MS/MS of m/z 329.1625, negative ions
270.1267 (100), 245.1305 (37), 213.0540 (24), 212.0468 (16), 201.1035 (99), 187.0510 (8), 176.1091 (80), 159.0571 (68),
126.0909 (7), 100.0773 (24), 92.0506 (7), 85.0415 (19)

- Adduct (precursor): [M-H]-
- Candidate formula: C17H22N4O3
- Fragmentation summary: 201.1035 C12H13N2O-, 176.1091 C11H14NO-, 159.0571 C9H7N2O-
- Which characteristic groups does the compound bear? amide; benzene ring
- Structure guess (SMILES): Cc1noc(C(C)NC(=O)c2ccccc2NC(=O)C(C)(C)C)n1
- Which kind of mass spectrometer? Bruker timsTOF Pro 2
- Collision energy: 40 eV
- CCS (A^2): 181.0
